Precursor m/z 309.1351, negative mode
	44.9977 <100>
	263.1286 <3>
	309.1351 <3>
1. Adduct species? [M+HCOO]-
2. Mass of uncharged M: 264.1362
3. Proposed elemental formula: C15H20O4
4. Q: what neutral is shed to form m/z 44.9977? C15H20O4
5. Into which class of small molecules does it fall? Prenol lipids
6. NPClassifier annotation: Terpenoids > Sesquiterpenoids > Eudesmane sesquiterpenoids
7. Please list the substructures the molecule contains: lactone; alcohol
8. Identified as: Graniline
9. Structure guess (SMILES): C=C1C(=O)OC2CC3(C)C(O)CC(O)C(=C)C3CC12
10. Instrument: Orbitrap ID-X, MSn scans merged into one pseudo-MS2
11. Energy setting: stepped or merged NCE 15/20/40/60
